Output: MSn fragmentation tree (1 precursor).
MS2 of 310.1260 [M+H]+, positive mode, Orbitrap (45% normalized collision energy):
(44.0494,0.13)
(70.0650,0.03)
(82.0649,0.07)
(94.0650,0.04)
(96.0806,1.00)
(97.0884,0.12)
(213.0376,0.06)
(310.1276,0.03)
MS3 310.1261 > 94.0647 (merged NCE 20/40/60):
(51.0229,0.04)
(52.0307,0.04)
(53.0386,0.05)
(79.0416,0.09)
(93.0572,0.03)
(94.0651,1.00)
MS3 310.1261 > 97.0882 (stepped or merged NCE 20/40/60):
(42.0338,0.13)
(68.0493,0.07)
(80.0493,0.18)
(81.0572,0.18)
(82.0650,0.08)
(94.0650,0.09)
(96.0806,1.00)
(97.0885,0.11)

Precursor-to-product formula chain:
C19H20NOS+ -(C13H12OS)-> C6H8N+
C19H20NOS+ -(C13H9OS)-> C6H11N+
{"formula": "C19H19NOS", "class": "Organoheterocyclic compounds / Cycloheptathiophenes", "smiles": "CN1CCC(=C2c3ccccc3CC(=O)c3sccc32)CC1", "name": "ketotifen"}
